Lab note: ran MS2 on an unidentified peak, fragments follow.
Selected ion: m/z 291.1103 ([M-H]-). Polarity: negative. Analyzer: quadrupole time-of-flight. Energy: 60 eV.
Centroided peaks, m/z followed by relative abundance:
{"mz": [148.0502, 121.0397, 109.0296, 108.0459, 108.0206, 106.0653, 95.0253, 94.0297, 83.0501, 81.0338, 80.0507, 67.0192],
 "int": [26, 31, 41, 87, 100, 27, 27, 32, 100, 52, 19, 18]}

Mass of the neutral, [M-H]- basis: 291.1103 + 1.0073 = 292.1176 Da
A 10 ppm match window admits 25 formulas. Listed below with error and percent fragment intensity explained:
C13H16N4O4 +1.4 ppm, 95%
C10H17FN4O5 -2.5 ppm, 95%
C11H13FN8O -7.0 ppm, 95%
C13H17ClN6 -9.4 ppm, 92%
Equal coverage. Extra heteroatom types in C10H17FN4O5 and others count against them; C13H16N4O4 stands (+1.4 ppm, RDBE 8).
Key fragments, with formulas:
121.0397 C6H5N2O-, loss of C7H10N2O3
108.0459 C6H6NO-, loss of C7H9N3O3
108.0206 C4H2N3O-, loss of C9H13NO3
106.0653 C7H8N-, loss of C6H7N3O4
95.0253 C4H3N2O-, loss of C9H12N2O3
94.0297 C5H4NO-, loss of C8H11N3O3
81.0338 C5H5O-, loss of C8H10N4O3
80.0507 C5H6N-, loss of C8H9N3O4
67.0192 C4H3O-, loss of C9H12N4O3
Substructure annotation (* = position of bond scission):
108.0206 *C(=O)Nc1cnn(*)c1
94.0297 *c1c(C)noc1C
Top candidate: 2-{4-[2-(3,5-dimethyl-1,2-oxazol-4-yl)propanamido]-1H-pyrazol-1-yl}acetic acid, C13H16N4O4, SMILES Cc1noc(C)c1C(C)C(=O)Nc1cnn(CC(=O)O)c1
